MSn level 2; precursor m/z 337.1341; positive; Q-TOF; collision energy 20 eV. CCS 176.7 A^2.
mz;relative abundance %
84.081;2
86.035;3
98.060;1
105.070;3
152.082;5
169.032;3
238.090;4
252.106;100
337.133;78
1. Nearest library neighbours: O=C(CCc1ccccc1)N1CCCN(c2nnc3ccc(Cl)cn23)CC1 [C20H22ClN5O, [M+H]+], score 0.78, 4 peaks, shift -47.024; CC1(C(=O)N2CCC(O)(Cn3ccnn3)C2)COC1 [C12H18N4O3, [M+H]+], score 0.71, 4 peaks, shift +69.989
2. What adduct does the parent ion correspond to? [M+H]+
3. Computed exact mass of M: 336.1256
4. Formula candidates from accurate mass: C12H21FN4O4S (+0.2 ppm), C10H15F3N8O2 (-0.5 ppm), C15H26ClO4P (+3.3 ppm), C15H20N4O3S (+3.6 ppm), C15H20F4N2S (-4.5 ppm); 61 CHNOPSFCl formulas within 10 ppm
5. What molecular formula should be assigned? C15H20N4O3S
6. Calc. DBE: 8
7. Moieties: sulfonamide, benzene ring, piperidine
8. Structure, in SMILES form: CCc1ccccc1S(=O)(=O)N1CCCCC1c1nc(=O)[nH][nH]1
